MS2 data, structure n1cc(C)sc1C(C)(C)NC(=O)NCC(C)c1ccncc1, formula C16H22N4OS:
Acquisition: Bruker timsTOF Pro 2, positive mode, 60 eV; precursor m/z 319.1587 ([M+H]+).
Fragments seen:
>30%: 73.0109, 120.0817, 140.0535
5-30%: 100.0222, 112.0229
<5%: 85.0111, 92.0500, 93.0583, 104.0500, 105.0577, 106.0655, 107.0738, 108.0815, 118.0660
Ion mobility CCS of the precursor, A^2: 169.1
